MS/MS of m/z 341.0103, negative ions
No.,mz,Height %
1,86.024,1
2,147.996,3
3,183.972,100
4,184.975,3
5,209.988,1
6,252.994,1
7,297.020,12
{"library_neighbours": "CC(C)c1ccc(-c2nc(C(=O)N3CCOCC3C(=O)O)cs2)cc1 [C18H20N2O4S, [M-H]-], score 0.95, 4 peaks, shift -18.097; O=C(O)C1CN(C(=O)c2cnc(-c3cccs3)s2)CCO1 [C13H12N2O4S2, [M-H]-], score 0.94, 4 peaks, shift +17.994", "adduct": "[M-H]-", "formula": "C14H12Cl2N2O4", "groups": "carboxylic acid, amide, benzene ring, indole, morpholine, aryl chloride", "smiles": "C1COCC(C(=O)O)N1C(=O)c1[nH]c2ccc(Cl)cc2c1Cl", "instrument": "Bruker timsTOF Pro 2", "collision_energy": "40 eV", "ccs": "172.2"}
